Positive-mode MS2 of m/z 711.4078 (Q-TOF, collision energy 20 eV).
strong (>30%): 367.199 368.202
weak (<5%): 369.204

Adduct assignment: [2M+Na]+
Monoisotopic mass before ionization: 344.2100
Composition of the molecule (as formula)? C20H28N2O3
Annotated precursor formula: C40H56N4NaO6+
Q: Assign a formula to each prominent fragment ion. 367.199 C20H28N2NaO3+
